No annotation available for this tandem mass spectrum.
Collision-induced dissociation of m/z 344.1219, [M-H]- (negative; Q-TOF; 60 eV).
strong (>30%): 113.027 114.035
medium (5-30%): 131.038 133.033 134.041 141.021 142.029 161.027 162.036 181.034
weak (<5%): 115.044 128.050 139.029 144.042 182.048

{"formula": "C18H17F2N3O2", "smiles": "CC(c1ccccn1)N(C)C(=O)c1cc2c(OC(F)F)cccc2[nH]1", "name": "4-(difluoromethoxy)-N-methyl-N-[1-(pyridin-2-yl)ethyl]-1H-indole-2-carboxamide"}
